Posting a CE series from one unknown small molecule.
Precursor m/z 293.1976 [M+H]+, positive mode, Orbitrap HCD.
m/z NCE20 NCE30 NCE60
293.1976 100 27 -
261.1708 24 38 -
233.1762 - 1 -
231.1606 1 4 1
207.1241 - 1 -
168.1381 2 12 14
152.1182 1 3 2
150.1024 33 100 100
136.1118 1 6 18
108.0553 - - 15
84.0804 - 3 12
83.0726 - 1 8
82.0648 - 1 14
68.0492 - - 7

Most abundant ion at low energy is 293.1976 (C15H25N4O2+); at high energy it is 150.1024 (C8H12N3+).
Formula	C15H24N4O2
Name	3-methoxy-1'-(1-methyl-1H-pyrazol-4-yl)-[1,3'-bipiperidin]-2'-one
Smiles	Cn1cc(N2CCCC(N3CCCC(OC)C3)C2=O)cn1
